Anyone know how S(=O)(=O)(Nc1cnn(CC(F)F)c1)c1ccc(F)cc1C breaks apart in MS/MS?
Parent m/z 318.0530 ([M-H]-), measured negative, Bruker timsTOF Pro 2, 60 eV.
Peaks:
63.9621/2
89.0395/10
109.0462/100
125.0403/3
173.0079/14
Collision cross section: 164.1
